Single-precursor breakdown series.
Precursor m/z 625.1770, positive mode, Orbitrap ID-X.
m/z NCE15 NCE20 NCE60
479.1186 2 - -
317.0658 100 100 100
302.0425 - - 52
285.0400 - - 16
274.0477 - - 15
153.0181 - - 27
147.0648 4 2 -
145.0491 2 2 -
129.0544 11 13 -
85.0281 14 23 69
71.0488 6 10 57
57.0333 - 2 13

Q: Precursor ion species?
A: [M+H]+
Q: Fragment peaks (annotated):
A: 317.0658 C16H13O7+, 302.0425 C15H10O7+, 285.0400 C15H9O6+, 274.0477 C14H10O6+, 153.0181 C7H5O4+, 129.0544 C6H9O3+, 85.0281 C4H5O2+, 71.0488 C4H7O+
Q: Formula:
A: C28H32O16
Q: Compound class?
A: Flavonoid glycosides
Q: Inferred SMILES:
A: COc1cc(-c2oc3cc(O)cc(O)c3c(=O)c2OC2OC(COC3OC(C)C(O)C(O)C3O)C(O)C(O)C2O)ccc1O
Q: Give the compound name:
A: Narcissoside
Q: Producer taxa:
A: Calendula officinalis, Ginkgo biloba, Artemisia capillaris and others
